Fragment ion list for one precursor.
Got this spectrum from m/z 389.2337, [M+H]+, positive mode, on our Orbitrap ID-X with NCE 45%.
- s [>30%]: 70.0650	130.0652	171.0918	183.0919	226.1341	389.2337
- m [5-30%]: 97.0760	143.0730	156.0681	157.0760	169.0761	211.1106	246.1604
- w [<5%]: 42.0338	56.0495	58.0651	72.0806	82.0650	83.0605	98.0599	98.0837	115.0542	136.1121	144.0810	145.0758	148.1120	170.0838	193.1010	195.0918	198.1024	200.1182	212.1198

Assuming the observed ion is [M+H]+, M is 389.2337 - 1.0073 = 388.2264 Da.
Taking C24H28N4O from the 31 candidates at 5 ppm (+0.3 ppm error, RDBE 13).
Interpreting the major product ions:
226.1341 C14H16N3+, loss of C10H13NO
183.0919 C12H11N2+, loss of C12H18N2O
171.0918 C11H11N2+, loss of C13H18N2O
130.0652 C9H8N+, loss of C15H21N3O
70.0650 C4H8N+, loss of C20H21N3O
Interpreted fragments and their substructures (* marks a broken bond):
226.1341 *CN1CCN(c2ccnc3ccccc23)CC1
130.0652 *c1ccnc2ccccc12
Everything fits c1ccc2nccc(N3CCN(CC(=O)Nc4c(C)cc(C)cc4C)CC3)c2c1, a C24H28N4O molecule.
